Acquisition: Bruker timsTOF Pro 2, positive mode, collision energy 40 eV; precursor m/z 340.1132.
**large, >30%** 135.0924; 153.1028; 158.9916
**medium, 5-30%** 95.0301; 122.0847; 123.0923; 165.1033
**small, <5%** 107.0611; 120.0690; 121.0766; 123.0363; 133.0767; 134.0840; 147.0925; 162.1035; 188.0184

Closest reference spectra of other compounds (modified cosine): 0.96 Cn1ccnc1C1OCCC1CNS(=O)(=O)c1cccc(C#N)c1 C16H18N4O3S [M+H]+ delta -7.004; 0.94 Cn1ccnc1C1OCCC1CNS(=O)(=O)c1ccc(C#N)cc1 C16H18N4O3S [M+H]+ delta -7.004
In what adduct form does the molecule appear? [M+H]+
Molecular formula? C15H18FN3O3S
Fragment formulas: 188.0184 C7H7FNO2S+, 158.9916 C6H4FO2S+, 153.1028 C8H13N2O+, 134.0840 C8H10N2+, 95.0301 C6H4F+
If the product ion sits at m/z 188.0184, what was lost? C8H12N2O
Structure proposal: Cn1ccnc1C1OCCC1CNS(=O)(=O)c1ccccc1F
